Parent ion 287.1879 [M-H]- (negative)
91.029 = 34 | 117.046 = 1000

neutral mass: 288.1950
formula: C16H24N4O
fragments: 117.046 C7H5N2-
groups: amide, tertiary amine, pyridine, imidazole
smiles: c1(C(=O)NC(CC(C)C)CN(C)C)ccc2nccn2c1
instrument: Bruker timsTOF Pro 2
collision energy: 40 eV
ccs: 177.7
